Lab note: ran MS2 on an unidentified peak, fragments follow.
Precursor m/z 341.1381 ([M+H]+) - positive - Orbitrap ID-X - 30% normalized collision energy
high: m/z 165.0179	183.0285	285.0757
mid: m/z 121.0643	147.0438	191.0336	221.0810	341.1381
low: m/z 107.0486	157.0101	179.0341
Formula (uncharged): C20H20O5. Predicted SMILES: CC(C)=CCc1c(O)cc(O)c2c1OC(c1ccc(O)cc1)CC2=O. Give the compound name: 8-Prenylnaringenin.
